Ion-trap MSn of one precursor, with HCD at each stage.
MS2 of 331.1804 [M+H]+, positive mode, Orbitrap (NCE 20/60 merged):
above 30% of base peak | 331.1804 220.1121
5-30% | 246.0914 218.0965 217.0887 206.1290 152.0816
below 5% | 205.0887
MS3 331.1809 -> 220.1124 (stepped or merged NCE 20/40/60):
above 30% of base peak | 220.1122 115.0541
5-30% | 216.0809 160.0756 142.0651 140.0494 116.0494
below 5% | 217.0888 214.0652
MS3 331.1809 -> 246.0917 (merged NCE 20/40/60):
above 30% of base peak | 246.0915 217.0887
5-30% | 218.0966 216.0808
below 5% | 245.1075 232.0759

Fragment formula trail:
C22H23N2O+ -(C6H9NO)-> C16H14N+
C22H23N2O+ -(C5H11N)-> C17H12NO+
1. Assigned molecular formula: C22H22N2O
2. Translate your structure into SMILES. Cc1c(-c2ccccc2)nc2ccccc2c1C(=O)N1CCCCC1
